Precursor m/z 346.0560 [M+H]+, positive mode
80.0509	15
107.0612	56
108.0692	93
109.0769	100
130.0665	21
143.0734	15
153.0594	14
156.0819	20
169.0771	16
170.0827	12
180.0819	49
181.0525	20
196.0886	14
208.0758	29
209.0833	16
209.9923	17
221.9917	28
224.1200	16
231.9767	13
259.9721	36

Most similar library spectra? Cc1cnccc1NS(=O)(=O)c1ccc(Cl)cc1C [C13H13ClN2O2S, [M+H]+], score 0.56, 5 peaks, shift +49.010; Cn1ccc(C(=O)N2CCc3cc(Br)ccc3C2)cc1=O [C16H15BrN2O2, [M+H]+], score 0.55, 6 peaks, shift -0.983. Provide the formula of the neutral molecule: C16H16BrN3O. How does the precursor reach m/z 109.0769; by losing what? C10H8BrNO. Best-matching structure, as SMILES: Cc1cc(C(=O)N2CCCc3cc(Br)ccc32)nc(C)n1. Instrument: Bruker timsTOF Pro 2. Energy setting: 60 eV. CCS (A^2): 174.5.
